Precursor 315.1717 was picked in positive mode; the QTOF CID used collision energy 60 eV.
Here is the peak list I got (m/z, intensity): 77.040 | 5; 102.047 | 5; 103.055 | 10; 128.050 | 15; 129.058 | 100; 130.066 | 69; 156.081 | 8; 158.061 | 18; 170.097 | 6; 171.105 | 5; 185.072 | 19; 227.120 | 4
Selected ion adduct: [M+H]+
Precursor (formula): C18H23N2O3+
Looking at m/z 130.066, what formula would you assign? C9H8N+
Hallmark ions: 77.040 = phenyl
What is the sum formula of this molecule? C18H22N2O3
Proposed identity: 6-[6-(methoxymethyl)-2,2-dimethylmorpholine-4-carbonyl]quinoline
Which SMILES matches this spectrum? COCC1CN(C(=O)c2ccc3ncccc3c2)CC(C)(C)O1
